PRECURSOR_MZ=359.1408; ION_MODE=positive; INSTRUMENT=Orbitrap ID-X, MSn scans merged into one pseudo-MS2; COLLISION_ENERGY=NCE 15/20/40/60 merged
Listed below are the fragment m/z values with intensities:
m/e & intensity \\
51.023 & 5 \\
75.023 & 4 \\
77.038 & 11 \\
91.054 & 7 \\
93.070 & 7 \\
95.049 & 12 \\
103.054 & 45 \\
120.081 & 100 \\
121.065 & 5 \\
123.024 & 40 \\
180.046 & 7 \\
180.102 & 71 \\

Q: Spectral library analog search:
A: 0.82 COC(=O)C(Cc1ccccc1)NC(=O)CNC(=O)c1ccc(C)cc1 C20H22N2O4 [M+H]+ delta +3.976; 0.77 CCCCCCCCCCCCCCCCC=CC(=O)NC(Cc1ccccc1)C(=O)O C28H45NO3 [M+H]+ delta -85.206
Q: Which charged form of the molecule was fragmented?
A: [M+H]+
Q: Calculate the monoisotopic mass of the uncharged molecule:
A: 358.1329
Q: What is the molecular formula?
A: C19H19FN2O4
Q: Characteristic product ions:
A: 120.081 = phenylalanine immonium, 91.054 = benzyl/tropylium, 77.038 = phenyl
Q: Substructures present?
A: ester; amide; methoxy; benzene ring; aryl fluoride
Q: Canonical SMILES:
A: COC(=O)C(Cc1ccccc1)NC(=O)CNC(=O)c1ccc(F)cc1
